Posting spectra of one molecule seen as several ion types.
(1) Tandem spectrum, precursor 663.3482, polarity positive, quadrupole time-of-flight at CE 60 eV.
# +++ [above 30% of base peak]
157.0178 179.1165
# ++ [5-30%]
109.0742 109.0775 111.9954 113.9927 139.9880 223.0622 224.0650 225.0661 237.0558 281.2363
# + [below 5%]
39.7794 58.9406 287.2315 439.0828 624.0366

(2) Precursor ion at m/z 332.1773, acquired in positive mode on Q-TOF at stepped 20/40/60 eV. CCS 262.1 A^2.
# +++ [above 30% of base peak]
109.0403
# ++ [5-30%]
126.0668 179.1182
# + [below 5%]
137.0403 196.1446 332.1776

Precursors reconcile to 331.1705 from 663.3482 as [2M+H]+, 331.1700 from 332.1773 as [M+H]+.
1. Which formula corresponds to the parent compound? C18H22FN3O2
2. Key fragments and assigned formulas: from the [2M+H]+ precursor, 225.0661 C13H9N2O2+; 179.1165 C10H15N2O+
3. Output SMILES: C1Oc2cccc(F)c2C1NC(=O)c1cc(C)n(C(CC)CC)n1
4. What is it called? N-(4-fluoro-2,3-dihydro-1-benzofuran-3-yl)-5-methyl-1-(pentan-3-yl)-1H-pyrazole-3-carboxamide
